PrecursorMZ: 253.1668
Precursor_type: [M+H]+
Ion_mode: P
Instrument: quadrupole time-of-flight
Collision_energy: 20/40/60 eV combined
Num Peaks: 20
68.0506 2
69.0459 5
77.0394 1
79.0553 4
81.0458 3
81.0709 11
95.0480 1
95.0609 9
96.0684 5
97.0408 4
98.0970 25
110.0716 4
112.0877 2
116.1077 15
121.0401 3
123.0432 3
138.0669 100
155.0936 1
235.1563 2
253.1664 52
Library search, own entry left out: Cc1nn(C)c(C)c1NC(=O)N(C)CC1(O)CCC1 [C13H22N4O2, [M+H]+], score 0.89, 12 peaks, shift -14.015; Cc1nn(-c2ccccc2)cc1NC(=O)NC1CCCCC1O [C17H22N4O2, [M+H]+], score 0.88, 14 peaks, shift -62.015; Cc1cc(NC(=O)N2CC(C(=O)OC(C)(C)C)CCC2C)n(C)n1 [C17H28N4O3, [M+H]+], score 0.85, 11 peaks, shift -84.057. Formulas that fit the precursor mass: C12H20N4O2 (+3.6 ppm), C7H21ClN8 (+7.0 ppm), C11H24O6 (+8.9 ppm); 7 CHNOPSFCl formulas within 10 ppm. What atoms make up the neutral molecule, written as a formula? C12H20N4O2. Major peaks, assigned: 138.0669 C6H8N3O+; 116.1077 C6H14NO+; 98.0970 C6H12N+; 96.0684 C5H8N2+; 95.0609 C5H7N2+; 81.0709 C6H9+; 79.0553 C6H7+; 69.0459 C3H5N2+. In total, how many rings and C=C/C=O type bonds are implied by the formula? 5. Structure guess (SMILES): Cc1nn(C)cc1NC(=O)NC1CCCCC1O.
